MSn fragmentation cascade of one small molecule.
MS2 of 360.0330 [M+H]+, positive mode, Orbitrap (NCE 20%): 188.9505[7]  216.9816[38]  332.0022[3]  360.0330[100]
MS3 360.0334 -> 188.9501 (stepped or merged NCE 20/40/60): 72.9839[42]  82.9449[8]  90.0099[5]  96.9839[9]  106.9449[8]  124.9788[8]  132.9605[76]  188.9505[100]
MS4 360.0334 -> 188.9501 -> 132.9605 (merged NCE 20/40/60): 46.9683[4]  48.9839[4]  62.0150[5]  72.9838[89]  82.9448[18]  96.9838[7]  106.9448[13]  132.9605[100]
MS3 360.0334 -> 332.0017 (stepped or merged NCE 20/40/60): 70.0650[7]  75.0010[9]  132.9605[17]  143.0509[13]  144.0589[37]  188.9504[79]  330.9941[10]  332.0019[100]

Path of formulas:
C14H16Cl2N3O2S+ -(C7H13N3S)-> C7H3Cl2O2+ -(C2O2)-> C5H3Cl2+
C14H16Cl2N3O2S+ -(C2H4)-> C12H12Cl2N3O2S+
{"formula": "C14H15Cl2N3O2S", "smiles": "CCOc1c(Cl)cc(C(=O)Nc2nnc(C(C)C)s2)cc1Cl"}
